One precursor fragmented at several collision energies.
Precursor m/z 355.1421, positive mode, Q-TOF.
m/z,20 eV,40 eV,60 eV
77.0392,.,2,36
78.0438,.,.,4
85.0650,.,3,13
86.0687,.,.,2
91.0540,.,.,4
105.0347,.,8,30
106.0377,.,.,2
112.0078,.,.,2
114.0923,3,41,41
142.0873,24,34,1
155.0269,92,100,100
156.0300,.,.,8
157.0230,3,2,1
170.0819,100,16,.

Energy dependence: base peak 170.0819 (C8H12NO3+) at low CE -> 155.0269 (C8H8ClO+) at high CE.
Question: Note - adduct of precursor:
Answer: [M+H]+
Question: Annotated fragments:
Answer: 170.0819 C8H12NO3+, 155.0269 C8H8ClO+, 142.0873 C7H12NO2+, 114.0923 C6H12NO+, 105.0347 C7H5O+, 85.0650 C5H9O+, 77.0392 C6H5+
Question: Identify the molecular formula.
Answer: C17H23ClN2O4
Question: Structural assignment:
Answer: N1(CC(=O)N(C)Cc2ccc(OC)c(Cl)c2)CCCCC(O)C1=O
